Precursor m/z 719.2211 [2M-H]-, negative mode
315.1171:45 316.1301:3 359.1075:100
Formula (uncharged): C18H20N2O4S. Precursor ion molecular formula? C36H39N4O8S2-. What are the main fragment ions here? 315.1171 C17H19N2O2S-. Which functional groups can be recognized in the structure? carboxylic acid, tertiary amine, sulfonamide, benzene ring. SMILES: O=C(O)c1ccc(S(=O)(=O)NCCN2CCc3ccccc3C2)cc1. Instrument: Bruker timsTOF Pro 2. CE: 40 eV. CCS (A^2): 257.9.
